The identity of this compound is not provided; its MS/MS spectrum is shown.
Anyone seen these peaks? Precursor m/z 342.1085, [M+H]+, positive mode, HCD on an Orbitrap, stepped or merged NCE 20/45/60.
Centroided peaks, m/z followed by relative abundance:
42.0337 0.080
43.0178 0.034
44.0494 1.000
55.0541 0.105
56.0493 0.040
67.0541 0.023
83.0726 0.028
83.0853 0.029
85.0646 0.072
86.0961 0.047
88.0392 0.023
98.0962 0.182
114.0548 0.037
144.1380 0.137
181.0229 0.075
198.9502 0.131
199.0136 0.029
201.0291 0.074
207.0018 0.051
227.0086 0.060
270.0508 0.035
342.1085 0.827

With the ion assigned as [M+H]+, the free molecule has mass 342.1085 - 1.0073 = 341.1012.
Taking C15H17F2N3O2S from the 40 candidates at 5 ppm (+0.8 ppm error, RDBE 8).
Annotated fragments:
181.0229 C8H6FN2S+, loss of C7H12FNO2
98.0962 C6H12N+, loss of C9H6F2N2O2S
55.0541 C4H7+, loss of C11H11F2N3O2S
44.0494 C2H6N+, loss of C13H12F2N2O2S
42.0337 C2H4N+, loss of C13H14F2N2O2S
Everything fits c12cccc(NC(=O)N(C)CC3(C)COC3)c1sc(C(F)F)n2, a C15H17F2N3O2S molecule.
